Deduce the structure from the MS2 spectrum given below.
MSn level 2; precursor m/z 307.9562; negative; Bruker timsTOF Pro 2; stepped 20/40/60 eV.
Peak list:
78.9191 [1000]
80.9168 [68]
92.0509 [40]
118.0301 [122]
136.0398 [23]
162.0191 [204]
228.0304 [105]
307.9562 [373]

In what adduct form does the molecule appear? [M-H]-
Formula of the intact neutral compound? C12H8BrNO4
Deduced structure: O=C(O)c1ccc(NC(=O)c2ccc(Br)o2)cc1
Q: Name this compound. 4-(5-bromofuran-2-amido)benzoic acid
